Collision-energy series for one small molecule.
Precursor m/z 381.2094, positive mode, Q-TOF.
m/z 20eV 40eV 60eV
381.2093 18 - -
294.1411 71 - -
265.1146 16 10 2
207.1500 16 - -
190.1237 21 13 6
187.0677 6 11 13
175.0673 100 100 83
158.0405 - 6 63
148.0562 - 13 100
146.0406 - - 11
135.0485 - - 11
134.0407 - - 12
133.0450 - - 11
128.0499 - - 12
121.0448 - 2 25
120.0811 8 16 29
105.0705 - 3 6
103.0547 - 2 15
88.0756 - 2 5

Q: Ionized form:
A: [M+H]+
Q: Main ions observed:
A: 294.1411 C18H17FN3+, 207.1500 C12H19N2O+, 190.1237 C12H16NO+, 187.0677 C11H8FN2+, 175.0673 C10H8FN2+, 158.0405 C10H5FN+, 146.0406 C9H5FN+, 128.0499 C9H6N+
Q: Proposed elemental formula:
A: C22H25FN4O
Q: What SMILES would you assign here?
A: Fc1ccc(-c2n[nH]cc2CNCC(c2ccccc2)N2CCOCC2)cc1
